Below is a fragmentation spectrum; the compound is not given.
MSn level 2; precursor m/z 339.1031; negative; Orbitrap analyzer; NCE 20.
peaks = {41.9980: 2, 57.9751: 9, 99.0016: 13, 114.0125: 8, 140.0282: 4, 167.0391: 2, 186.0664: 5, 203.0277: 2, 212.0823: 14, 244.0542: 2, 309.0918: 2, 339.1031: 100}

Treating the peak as [M-H]- leaves a neutral of 339.1031 + 1.0073 = 340.1104 Da.
Neutral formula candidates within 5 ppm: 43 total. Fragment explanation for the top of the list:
C12H21FN2O6S -0.2 ppm, 96%
C16H16N6OS -0.7 ppm, 100%
C8H18ClFN10S -1.6 ppm, 94%
C11H16F4N6S +3.1 ppm, 94%
C13H17FN6O2S -4.1 ppm, 97%
Note: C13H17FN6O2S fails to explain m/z 309.0918, but C16H16N6OS accounts for it as C15H13N6S-.
Most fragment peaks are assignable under C16H16N6OS, so it is kept (-0.7 ppm, RDBE 12).
Assign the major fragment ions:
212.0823 C12H10N3O-, loss of C4H5N3S
186.0664 C10H8N3O-, loss of C6H7N3S
140.0282 C5H6N3S-, loss of C11H9N3O
114.0125 C3H4N3S-, loss of C13H11N3O
99.0016 C3H3N2S-, loss of C13H12N4O
Fragmentation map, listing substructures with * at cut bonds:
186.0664 *NC(=O)c1cccc(-n2cccn2)c1
114.0125 *N(*)c1nnc(C)s1
99.0016 *c1nnc(C)s1
Match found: C16H16N6OS / Cc1nnc(N2CC(NC(=O)c3cccc(-n4cccn4)c3)C2)s1
Alternative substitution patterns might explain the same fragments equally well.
